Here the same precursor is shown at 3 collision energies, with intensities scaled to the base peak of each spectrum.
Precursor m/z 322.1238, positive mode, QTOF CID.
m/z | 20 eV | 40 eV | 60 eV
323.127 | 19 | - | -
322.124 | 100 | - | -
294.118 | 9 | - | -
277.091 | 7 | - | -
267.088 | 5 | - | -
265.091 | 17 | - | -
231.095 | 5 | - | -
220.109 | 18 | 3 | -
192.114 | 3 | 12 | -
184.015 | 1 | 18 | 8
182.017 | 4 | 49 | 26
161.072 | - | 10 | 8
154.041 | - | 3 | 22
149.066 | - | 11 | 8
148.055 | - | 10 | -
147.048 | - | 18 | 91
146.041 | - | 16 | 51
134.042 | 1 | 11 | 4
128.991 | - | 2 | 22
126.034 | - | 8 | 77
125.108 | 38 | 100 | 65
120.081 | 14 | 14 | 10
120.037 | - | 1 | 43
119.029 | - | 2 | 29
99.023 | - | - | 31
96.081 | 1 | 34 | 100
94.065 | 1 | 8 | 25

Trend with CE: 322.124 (C15H18ClFN5+) dominant early, 96.081 (C6H10N+) dominant late.
adduct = [M+H]+
formula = C15H17ClFN5
smiles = Fc1ccc(-n2cc(CN3CCC4CNCC43)nn2)cc1Cl
